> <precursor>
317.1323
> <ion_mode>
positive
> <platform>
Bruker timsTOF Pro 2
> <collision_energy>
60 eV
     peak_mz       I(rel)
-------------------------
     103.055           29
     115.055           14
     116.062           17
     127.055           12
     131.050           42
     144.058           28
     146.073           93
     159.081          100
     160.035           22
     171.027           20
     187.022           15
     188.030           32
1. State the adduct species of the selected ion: [M+H]+
2. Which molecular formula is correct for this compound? C17H20N2O2S
3. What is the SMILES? COc1ccc(-c2cc(C(=O)N3CCC(N)C3)sc2C)cc1
